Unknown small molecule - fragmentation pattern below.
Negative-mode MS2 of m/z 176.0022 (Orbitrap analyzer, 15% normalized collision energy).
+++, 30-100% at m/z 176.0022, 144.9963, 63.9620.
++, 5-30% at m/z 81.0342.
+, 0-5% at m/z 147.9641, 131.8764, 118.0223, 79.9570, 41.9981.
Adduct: [M-H]-
Neutral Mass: 177.0096
Precursor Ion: C5H6NO4S-
Fragments: 144.9963 C5H5O3S-, 81.0342 C5H5O-, 63.9620 O2S-
Formula: C5H7NO4S
Rdbe: 3
Groups: sulfonamide, furan
Smiles: Cc1ccc(S(=O)(=O)NO)o1
Name: Cimlanod
